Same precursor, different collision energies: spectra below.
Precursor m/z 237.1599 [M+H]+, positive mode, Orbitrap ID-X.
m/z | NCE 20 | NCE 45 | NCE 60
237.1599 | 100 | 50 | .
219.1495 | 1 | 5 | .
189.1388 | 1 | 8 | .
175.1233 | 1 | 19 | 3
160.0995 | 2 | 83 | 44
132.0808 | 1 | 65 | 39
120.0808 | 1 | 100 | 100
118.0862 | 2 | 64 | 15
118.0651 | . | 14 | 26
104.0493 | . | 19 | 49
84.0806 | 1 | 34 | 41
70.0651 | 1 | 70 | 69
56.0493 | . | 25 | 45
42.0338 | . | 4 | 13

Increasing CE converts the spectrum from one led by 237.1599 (C13H21N2O2+) to one led by 120.0808 (C8H10N+).
Fragments	175.1233 C11H15N2+; 160.0995 C10H12N2+; 132.0808 C9H10N+; 120.0808 C8H10N+; 118.0862 C5H12NO2+; 118.0651 C8H8N+; 104.0493 C7H6N+; 84.0806 C5H10N+
Formula	C13H20N2O2
Class	Organoheterocyclic compounds > Diazinanes > Piperazines
Smiles	OCC(O)CN1CCN(c2ccccc2)CC1
